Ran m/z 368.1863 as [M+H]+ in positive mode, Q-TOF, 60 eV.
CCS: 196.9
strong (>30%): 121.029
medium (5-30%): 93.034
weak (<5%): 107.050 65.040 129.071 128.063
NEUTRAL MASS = 367.1784
FORMULA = C22H25NO4
PRECURSOR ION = C22H26NO4+
FRAGMENTS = 121.029 C7H5O2+; 107.050 C7H7O+; 93.034 C6H5O+
SMILES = C1(Oc2ccc(C(=O)N3CC(O)CC3c3ccccc3)cc2)CCOCC1
NAME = 1-[4-(oxan-4-yloxy)benzoyl]-5-phenylpyrrolidin-3-ol
